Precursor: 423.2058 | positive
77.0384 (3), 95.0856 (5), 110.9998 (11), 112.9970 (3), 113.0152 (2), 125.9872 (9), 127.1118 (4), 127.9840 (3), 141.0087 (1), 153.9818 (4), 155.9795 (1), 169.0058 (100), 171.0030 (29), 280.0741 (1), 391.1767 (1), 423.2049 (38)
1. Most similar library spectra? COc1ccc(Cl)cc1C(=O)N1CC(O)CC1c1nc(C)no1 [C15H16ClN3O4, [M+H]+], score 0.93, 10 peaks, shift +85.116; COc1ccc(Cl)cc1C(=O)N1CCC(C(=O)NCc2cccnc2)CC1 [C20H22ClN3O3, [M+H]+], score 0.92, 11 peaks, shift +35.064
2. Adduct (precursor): [M+H]+
3. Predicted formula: C22H31ClN2O4
4. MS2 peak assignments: 169.0058 C8H6ClO2+; 153.9818 C7H3ClO2+; 125.9872 C6H3ClO+; 110.9998 C6H4Cl+; 95.0856 C7H11+
5. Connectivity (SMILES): COc1ccc(Cl)cc1C(=O)N1CCC(C(=O)NC2C(C)C(OC)C2(C)C)CC1
6. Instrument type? Bruker timsTOF Pro 2
7. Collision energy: stepped 20/40/60 eV
8. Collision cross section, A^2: 206.8
